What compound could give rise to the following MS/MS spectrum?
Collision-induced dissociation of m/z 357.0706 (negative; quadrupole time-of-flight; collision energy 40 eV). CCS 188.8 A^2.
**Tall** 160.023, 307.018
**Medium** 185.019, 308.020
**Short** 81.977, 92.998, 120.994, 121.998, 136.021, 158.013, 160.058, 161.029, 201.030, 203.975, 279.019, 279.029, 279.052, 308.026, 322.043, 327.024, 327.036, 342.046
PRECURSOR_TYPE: [M-H]-
Suggest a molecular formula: C18H15FN2O3S
Translate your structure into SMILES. c1(OC)cc(F)c(NC(=O)c2cnc(-c3ccccc3)s2)cc1OC
